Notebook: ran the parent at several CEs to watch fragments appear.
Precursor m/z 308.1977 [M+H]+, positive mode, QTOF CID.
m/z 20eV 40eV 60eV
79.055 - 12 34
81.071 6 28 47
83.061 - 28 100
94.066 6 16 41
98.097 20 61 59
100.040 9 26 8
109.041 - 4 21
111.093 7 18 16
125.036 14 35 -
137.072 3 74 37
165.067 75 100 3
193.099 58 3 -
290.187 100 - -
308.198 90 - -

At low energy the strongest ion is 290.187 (C16H24N3O2+), but at high energy 83.061 (C4H7N2+) outgrows it.
- What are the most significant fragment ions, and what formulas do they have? 290.187 C16H24N3O2+; 193.099 C10H13N2O2+; 165.067 C8H9N2O2+; 137.072 C7H9N2O+; 125.036 C5H5N2O2+; 111.093 C6H11N2+; 109.041 C5H5N2O+; 100.040 C4H6NO2+
- Predicted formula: C16H25N3O3
- Putative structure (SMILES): O=C(CCc1nc(C2CCCC2)no1)NC1CCCCC1O
